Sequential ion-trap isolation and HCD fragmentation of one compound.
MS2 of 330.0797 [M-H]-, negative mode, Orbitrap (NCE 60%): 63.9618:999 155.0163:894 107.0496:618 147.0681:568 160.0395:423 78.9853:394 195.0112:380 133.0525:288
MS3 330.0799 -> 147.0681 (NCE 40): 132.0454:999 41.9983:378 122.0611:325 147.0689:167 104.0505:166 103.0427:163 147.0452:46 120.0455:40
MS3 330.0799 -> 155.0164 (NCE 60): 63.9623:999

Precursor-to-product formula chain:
C17H16NO4S- -(C8H7O3S)-> C9H9NO-
C17H16NO4S- -(C10H9NO2)-> C7H7O2S-
Q: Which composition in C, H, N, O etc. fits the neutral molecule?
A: C17H17NO4S
Q: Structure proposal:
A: CC(=O)Nc1ccc(C(=O)CS(=O)(=O)c2ccc(C)cc2)cc1
